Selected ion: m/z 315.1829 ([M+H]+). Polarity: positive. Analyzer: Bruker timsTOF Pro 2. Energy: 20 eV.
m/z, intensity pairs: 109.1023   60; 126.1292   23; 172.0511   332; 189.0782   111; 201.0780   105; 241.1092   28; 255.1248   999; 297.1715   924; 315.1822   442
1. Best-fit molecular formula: C17H22N4O2
2. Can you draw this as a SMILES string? CC(O)CC1CCCCN1C(=O)c1cnn(-c2ccccc2)n1
